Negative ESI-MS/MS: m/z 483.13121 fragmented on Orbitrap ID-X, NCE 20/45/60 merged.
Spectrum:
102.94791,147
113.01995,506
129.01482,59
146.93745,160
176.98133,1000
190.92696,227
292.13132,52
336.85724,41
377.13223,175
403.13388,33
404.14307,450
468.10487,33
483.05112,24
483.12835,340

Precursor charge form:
[M-H]-
Mass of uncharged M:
484.1381
Formula, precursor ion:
C24H21F2N4O3S-
Deduce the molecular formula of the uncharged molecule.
C24H22F2N4O3S
Please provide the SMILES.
CC(C)NC(=O)c1ccc(-c2nc3cc(NS(=O)(=O)c4cc(F)cc(F)c4)ccc3n2C)cc1
Name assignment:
4-[5-(3,5-DIFLUOROBENZENESULFONAMIDO)-1-METHYL-1H-1,3-BENZODIAZOL-2-YL]-N-(PROPAN-2-YL)BENZAMIDE
